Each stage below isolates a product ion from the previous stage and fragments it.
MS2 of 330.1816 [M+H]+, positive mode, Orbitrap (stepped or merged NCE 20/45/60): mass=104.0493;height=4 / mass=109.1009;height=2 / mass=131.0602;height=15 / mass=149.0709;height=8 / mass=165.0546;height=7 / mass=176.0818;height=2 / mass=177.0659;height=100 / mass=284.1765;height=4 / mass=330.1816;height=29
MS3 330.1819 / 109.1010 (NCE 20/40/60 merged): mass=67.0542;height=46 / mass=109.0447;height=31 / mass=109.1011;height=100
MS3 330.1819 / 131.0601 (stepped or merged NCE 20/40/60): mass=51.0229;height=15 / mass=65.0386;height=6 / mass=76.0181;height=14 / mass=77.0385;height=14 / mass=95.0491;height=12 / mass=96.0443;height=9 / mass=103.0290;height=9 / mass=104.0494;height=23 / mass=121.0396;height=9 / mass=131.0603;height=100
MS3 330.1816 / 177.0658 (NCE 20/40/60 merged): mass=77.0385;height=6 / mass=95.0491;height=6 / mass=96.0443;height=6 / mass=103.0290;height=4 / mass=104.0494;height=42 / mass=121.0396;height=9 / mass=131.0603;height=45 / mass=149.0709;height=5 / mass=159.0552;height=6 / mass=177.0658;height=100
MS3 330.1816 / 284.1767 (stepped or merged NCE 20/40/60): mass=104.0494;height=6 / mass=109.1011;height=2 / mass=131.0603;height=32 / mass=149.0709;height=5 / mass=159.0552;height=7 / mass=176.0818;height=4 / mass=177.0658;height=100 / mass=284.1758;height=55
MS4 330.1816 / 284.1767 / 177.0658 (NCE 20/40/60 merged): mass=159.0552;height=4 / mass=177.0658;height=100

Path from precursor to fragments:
C18H24N3O3+, minus C10H11N3O3 gives C8H13+
C18H24N3O3+, minus C10H17NO3 gives C8H7N2+
C18H24N3O3+, minus CH2O2 gives C17H22N3O+
FORMULA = C18H23N3O3
SMILES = Cc1cccc2nc(C(=O)N3CCCC(C(C)(C)C(=O)O)C3)cn12
NAME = 2-methyl-2-(1-{5-methylimidazo[1,2-a]pyridine-2-carbonyl}piperidin-3-yl)propanoic acid
